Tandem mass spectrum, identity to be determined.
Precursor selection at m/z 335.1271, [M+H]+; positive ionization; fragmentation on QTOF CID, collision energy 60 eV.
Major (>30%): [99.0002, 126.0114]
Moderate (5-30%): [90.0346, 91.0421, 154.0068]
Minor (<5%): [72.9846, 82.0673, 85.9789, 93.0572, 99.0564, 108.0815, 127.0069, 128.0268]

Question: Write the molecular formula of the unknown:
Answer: C16H19ClN4O2
Question: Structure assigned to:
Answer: 5-chloro-4-methyl-N-[(1S,3R)-3-[(5-methyl-1,3,4-oxadiazol-2-yl)methyl]cyclopentyl]pyridine-3-carboxamide
Question: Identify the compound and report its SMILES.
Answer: Cc1c(Cl)cncc1C(=O)NC1CCC(Cc2nnc(C)o2)C1
